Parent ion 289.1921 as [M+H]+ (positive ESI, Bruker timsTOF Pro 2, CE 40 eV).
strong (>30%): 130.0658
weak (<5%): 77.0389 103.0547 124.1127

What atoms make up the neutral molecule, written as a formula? C17H24N2O2. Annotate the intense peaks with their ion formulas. 130.0658 C9H8N+. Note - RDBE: 7. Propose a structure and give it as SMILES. CN(Cc1ccc2cc[nH]c2c1)CC(O)C1(O)CCCC1. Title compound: 1-(1-hydroxy-2-{[(1H-indol-6-yl)methyl](methyl)amino}ethyl)cyclopentan-1-ol.
